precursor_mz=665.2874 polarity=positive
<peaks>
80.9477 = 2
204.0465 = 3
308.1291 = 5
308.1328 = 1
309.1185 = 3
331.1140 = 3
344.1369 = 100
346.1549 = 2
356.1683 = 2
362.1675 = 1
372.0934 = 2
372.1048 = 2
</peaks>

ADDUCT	[2M+Na]+
NEUTRAL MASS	321.1477
FORMULA	C19H19N3O2
FRAGMENTS	344.1369 C19H19N3NaO2+
SMILES	O=c1c(NCc2cccc(OC)c2)nccn1-c1cccc(C)c1
INSTRUMENT	Bruker timsTOF Pro 2
COLLISION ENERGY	stepped 20/40/60 eV
CCS	253.9
